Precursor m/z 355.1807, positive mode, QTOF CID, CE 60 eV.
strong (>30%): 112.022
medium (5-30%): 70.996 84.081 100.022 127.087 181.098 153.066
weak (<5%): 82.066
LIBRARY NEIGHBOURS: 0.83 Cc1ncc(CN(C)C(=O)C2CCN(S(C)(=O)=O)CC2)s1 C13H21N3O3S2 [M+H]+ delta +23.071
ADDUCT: [M+H]+
NEUTRAL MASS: 354.1726
CANDIDATE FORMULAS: C18H27ClF4 (-0.9 ppm), C16H26N4O3S (+2.4 ppm), C23H27ClO (-4.6 ppm), C11H27ClN8OS (+4.8 ppm), C11H24F2N8OS (-7.8 ppm); 49 CHNOPSFCl formulas within 10 ppm
FORMULA: C16H26N4O3S
FRAGMENTS: 112.022 C5H6NS+, 100.022 C4H6NS+, 84.081 C5H10N+
DIAGNOSTIC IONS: 84.081 = tetrahydropyridinium (piperidine type)
SMILES: COCCC(=O)N1CCC(NC(=O)N(C)Cc2cnc(C)s2)CC1
